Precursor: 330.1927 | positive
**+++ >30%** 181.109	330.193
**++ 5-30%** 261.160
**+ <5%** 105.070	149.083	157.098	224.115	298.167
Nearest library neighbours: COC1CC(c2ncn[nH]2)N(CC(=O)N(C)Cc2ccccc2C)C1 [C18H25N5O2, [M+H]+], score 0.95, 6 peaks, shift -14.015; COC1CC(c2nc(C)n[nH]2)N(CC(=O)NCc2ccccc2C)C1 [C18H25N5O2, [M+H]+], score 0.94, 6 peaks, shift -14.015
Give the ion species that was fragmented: [M+H]+
Neutral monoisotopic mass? 329.1852
Possible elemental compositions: C17H23N5O2 (+0.8 ppm), C12H23F4N5O (+4.7 ppm), C11H25F2N5O4 (-6.2 ppm), C15H22F3N5 (+8.2 ppm), C14H27N5O2S (-9.5 ppm); 26 CHNOPSFCl formulas within 10 ppm
Chemical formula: C17H23N5O2
Which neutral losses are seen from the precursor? CH4O (methanol) to 298.167
Compound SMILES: COC1CC(c2ncn[nH]2)N(CC(=O)NCc2ccccc2C)C1
MS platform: Bruker timsTOF Pro 2
Which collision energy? 20 eV
Collision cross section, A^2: 180.2
